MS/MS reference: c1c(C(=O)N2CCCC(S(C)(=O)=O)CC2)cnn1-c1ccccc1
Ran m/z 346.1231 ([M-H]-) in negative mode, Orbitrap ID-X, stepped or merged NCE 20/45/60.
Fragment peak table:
m/z 41.9981=5 CNO-, 121.0402=15 C6H5N2O-, 139.0581=11, 148.0511=21 C7H6N3O-, 176.0459=80, 206.0565=12, 316.1124=18 C16H18N3O2S-, 346.1232=100 C17H20N3O3S-.
